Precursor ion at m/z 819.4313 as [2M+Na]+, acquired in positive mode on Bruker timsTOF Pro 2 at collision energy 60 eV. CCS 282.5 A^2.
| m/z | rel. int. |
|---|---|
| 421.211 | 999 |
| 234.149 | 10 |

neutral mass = 398.2206
formula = C23H30N2O4
fragments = 421.211 C23H30N2NaO4+
smiles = COC(=O)c1ccc(C)c(NC(=O)CCNC(=O)C23CC4CC(CC(C4)C2)C3)c1
name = methyl 3-{3-[(adamantan-1-yl)formamido]propanamido}-4-methylbenzoate
